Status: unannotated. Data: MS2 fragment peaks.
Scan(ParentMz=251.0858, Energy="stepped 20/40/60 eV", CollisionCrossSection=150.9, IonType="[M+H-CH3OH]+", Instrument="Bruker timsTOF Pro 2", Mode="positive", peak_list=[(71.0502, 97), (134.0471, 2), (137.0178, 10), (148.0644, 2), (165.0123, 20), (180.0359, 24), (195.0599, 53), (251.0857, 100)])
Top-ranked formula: C13H18N2O3S
Structure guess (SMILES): COc1ccc2nc(SCCC(OC)OC)[nH]c2c1
Compound: 2-[(3,3-dimethoxypropyl)sulfanyl]-6-methoxy-1H-1,3-benzodiazole
